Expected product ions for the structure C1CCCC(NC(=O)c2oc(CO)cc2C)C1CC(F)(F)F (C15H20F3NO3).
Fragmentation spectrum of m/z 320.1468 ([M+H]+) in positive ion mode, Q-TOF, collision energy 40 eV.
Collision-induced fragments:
{"mz": [81.0708, 83.0501, 93.0342, 95.0498, 97.0456, 110.0607, 123.0423, 125.0766, 138.0556, 139.0395, 156.0661], "intensity": [62, 58, 246, 58, 33, 120, 53, 50, 999, 591, 195]}
Ion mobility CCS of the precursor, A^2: 171.2
